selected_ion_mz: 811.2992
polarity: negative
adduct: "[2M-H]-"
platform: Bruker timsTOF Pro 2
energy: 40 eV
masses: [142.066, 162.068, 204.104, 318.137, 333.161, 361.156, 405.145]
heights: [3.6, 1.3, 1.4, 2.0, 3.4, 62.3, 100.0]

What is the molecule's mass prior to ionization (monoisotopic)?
406.1529
Formula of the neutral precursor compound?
C23H22N2O5
Elucidated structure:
OC(=O)CC1c2cc(OC)c(OC)cc2CCN1C(=O)c1ccc2ccccc2n1
